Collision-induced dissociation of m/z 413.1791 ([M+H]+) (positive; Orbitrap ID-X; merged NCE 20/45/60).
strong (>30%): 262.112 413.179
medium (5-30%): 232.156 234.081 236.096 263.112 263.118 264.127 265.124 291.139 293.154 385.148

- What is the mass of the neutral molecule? 412.1715
- Formula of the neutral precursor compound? C17H28N6O2S2
- formula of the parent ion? C17H29N6O2S2+
- Assigned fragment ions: 385.148 C15H25N6O2S2+; 293.154 C13H21N6S+; 291.139 C13H19N6S+; 265.124 C11H17N6S+; 264.127 C12H18N5S+; 262.112 C12H16N5S+; 236.096 C10H14N5S+; 234.081 C10H12N5S+
- Which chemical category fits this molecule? Thioethers / Aryl thioethers
- Identify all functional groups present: sulfonamide, thioether, pyrazole
- Top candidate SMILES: CCCCS(=O)(=O)N1CCc2c(c(-c3nnc(SCC)n3CC)nn2C)C1
